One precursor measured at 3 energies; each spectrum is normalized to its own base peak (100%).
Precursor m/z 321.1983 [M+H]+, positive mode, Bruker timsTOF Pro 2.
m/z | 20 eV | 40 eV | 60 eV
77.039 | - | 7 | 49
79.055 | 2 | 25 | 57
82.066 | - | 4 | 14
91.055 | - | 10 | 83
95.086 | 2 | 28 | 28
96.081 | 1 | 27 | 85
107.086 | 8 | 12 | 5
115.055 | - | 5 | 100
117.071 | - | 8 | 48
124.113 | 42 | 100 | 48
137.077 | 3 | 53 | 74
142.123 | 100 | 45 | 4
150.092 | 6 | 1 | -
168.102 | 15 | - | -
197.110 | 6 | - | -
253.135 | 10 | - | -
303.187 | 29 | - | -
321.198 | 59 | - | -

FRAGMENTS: 303.187 C18H24FN2O+, 168.102 C9H14NO2+, 142.123 C8H16NO+, 137.077 C9H10F+, 124.113 C8H14N+, 107.086 C8H11+, 96.081 C6H10N+, 95.086 C7H11+
FORMULA: C18H25FN2O2
SMILES: Cc1cc(F)ccc1CCNC(=O)N1CCC(O)CC12CCC2
